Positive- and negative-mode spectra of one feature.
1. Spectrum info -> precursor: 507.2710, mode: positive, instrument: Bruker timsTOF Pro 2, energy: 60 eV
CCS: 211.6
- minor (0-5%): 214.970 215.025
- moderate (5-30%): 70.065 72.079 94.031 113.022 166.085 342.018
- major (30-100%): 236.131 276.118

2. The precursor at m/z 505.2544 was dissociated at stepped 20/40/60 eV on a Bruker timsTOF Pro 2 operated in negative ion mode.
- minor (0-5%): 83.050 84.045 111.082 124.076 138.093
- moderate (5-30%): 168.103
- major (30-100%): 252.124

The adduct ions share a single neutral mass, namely 253.1319 from 507.2710 as [2M+H]+; 253.1308 from 505.2544 as [2M-H]-.
FORMULA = C13H19NO4
FRAGMENTS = from the [2M+H]+ precursor, 166.085 C9H12NO2+, 113.022 C5H5O3+, 72.079 C4H10N+, 70.065 C4H8N+
SMILES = O=C(O)C1CC1C(=O)N(CC1CCOC1)C1CC1
